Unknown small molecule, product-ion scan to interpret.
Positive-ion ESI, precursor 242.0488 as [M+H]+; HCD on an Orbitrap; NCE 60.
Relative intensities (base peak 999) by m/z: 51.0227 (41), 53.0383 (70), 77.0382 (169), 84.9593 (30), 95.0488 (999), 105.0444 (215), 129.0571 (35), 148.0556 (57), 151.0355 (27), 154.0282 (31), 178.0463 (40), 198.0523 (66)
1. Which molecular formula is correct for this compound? C10H11NO4S
2. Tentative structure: O=C(O)C1CCN1S(=O)(=O)c1ccccc1
